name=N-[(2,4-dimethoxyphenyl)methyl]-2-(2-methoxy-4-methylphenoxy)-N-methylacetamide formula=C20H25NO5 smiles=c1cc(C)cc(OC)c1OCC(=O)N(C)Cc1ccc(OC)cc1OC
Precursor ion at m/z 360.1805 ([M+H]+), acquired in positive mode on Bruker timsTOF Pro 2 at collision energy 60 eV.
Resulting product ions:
(65.0393,31) (77.0391,233)[C6H5+] (78.0465,119)[C6H6+] (91.0548,558)[C7H7+] (106.0418,73)[C7H6O+] (121.0656,1000)[C8H9O+] (136.0527,37)[C8H8O2+] (151.0760,187)[C9H11O2+]
Ion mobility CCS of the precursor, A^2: 187.1
